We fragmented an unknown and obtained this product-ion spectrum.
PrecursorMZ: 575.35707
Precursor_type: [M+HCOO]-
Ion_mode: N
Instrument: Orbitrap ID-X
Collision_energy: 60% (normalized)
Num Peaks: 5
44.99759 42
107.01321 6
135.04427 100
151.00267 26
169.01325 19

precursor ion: C33H51O8-
formula: C32H50O6
rdbe: 8
smiles: CC(=O)OC(C1CC(C)C2=C3CC(O)C4C5(C)CCC(=O)C(C)(C)C5CCC4(C)C3(C)CC2O1)C(C)(C)O
name: Alisol F 24-acetate
